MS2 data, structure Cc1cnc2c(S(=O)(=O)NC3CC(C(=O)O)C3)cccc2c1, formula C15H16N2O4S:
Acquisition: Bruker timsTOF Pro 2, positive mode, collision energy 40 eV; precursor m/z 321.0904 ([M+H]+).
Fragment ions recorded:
115.055:266 142.066:999[C10H8N+] 190.033:47[C10H8NOS+] 191.040:31 206.028:187[C10H8NO2S+] 223.055:20[C10H11N2O2S+]
